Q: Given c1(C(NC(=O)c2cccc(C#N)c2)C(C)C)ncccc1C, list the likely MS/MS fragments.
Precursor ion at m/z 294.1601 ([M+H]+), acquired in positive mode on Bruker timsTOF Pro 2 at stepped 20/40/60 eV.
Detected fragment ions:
92.050/4 <C6H6N+>|106.065/20 <C7H8N+>|107.073/24 <C7H9N+>|118.065/24|132.081/12 <C9H10N+>|133.088/8 <C9H11N+>|148.113/100 <C10H14N+>|294.161/34 <C18H20N3O+>
